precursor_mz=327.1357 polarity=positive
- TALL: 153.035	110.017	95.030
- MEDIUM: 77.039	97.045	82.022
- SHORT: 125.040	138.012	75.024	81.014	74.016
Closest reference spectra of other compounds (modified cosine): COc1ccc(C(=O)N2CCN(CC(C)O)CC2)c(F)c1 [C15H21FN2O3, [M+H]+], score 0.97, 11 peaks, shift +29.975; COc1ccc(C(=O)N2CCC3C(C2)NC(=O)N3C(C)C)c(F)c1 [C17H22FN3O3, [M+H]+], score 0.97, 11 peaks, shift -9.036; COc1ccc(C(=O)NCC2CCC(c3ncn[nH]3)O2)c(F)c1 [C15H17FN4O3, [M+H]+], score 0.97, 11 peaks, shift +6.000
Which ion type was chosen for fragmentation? [M+H]+
Molecular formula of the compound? C15H19FN2O5
Which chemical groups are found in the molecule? carboxylic acid; amide; alcohol; methoxy; tertiary amine; benzene ring; pyrrolidine
Candidate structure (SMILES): COc1ccc(C(=O)N2CC(O)C(N(C)CC(=O)O)C2)c(F)c1
Which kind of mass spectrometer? Bruker timsTOF Pro 2
Collision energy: 60 eV
CCS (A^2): 172.6
